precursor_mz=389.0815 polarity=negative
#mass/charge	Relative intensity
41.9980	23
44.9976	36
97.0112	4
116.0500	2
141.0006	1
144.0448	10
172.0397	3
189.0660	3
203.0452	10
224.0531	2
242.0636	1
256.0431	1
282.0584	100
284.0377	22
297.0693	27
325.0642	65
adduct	[M+HCOO]-
candidate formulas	C17H16N2O4S (+0.6 ppm), C12H19F2O7P (-1.0 ppm), C9H17F5N2O4S (+1.1 ppm), C18H12N6S (-3.2 ppm), C12H16F4N2O3S (+4.4 ppm); 52 CHNOPSFCl formulas within 5 ppm
formula	C17H16N2O4S
diagnostic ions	41.9980 = cyanate
groups	amide, lactam, ketone, alcohol, benzene ring, thiophene
smiles	Cc1ccc(C(=O)CC2(O)C(=O)N(CC(N)=O)c3ccccc32)s1
instrument	Orbitrap ID-X
collision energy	NCE 20
